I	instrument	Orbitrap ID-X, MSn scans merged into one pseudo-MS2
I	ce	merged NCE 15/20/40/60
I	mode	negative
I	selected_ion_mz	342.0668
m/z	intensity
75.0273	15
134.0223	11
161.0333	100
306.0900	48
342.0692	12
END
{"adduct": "[M+Cl]-", "formula": "C12H16F3N3OS", "rdbe": "5", "smiles": "CC(C)SCCNC(=O)Nc1cc(C(F)(F)F)ccn1"}
